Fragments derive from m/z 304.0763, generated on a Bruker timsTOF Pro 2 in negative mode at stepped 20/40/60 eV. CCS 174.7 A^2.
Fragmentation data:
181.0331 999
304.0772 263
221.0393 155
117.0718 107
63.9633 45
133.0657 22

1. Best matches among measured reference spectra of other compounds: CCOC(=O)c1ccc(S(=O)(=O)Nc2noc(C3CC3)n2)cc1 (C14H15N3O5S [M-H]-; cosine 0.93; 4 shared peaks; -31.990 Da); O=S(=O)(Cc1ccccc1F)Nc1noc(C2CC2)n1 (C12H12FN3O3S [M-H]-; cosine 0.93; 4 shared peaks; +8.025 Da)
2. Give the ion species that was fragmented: [M-H]-
3. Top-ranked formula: C14H15N3O3S
4. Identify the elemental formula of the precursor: C14H14N3O3S-
5. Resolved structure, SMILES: O=S(=O)(Nc1noc(C2CC2)n1)c1ccc2c(c1)CCC2
